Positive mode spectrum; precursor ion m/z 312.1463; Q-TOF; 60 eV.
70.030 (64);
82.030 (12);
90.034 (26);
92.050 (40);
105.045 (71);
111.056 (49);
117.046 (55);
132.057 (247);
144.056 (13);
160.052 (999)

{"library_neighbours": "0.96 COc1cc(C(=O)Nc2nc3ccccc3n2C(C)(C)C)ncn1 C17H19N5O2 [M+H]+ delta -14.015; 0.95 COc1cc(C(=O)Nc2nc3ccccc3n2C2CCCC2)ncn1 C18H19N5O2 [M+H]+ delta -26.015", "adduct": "[M+H]+", "formula": "C16H17N5O2", "precursor_ion": "C16H18N5O2+", "fragments": "160.052 C8H6N3O+; 132.057 C7H6N3+; 117.046 C7H5N2+; 111.056 C5H7N2O+", "smiles": "COc1cc(C(=O)Nc2nc3ccccc3n2C(C)C)ncn1"}
